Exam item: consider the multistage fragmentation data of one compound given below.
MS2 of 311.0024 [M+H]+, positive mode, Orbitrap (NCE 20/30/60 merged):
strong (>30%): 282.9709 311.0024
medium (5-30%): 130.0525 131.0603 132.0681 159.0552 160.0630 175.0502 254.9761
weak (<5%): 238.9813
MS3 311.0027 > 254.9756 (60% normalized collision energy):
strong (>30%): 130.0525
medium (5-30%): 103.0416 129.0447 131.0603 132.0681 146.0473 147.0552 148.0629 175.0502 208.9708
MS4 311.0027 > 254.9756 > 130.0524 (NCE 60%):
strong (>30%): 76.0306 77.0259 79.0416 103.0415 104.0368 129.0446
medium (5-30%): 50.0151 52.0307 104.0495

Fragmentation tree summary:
C12H12BrN2O3+ -(C3H4O)-> C9H8BrN2O2+ -(CH2BrO2)-> C8H6N2+
Question: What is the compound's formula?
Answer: C12H11BrN2O3
Question: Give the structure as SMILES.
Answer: CCOC(=O)c1cnc2ccc(OC)nc2c1Br
